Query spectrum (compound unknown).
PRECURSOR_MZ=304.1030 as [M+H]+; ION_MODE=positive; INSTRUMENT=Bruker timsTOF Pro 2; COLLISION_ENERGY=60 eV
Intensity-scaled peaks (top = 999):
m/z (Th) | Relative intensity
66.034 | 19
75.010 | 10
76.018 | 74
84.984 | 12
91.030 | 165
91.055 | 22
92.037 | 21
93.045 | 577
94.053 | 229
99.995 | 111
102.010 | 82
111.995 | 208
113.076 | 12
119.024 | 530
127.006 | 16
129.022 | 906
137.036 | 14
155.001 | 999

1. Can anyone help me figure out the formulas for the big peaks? 155.001 C6H4ClN2O+, 119.024 C6H3N2O+, 111.995 C5H3ClN+, 94.053 C5H6N2+, 93.045 C5H5N2+, 91.030 C5H3N2+, 76.018 C5H2N+
2. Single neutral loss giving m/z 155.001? C7H13F2N
3. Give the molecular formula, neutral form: C13H16ClF2N3O
4. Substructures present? urea, pyridine, aryl chloride
5. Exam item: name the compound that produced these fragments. 1-(5-chloropyridin-3-yl)-3-(4,4-difluoro-1-methylcyclohexyl)urea
6. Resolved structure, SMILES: CC1(NC(=O)Nc2cncc(Cl)c2)CCC(F)(F)CC1
